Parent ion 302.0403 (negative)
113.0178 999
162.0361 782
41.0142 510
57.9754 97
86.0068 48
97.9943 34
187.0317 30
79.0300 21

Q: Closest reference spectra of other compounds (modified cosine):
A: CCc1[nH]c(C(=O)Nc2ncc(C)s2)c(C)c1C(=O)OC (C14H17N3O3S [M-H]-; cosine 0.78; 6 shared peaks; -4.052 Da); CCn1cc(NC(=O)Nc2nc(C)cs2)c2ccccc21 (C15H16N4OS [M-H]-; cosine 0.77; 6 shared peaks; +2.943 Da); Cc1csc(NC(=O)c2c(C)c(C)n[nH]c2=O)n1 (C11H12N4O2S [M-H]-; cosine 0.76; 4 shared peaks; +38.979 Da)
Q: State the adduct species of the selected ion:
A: [M-H]-
Q: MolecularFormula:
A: C14H10FN3O2S
Q: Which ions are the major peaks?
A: 162.0361 C9H5FNO-; 113.0178 C4H5N2S-; 86.0068 C3H4NS-
Q: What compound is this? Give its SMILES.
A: Cc1cnc(NC(=O)c2c[nH]c3c(F)cccc3c2=O)s1
Q: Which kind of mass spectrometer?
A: Orbitrap ID-X
Q: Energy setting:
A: 60% (normalized)
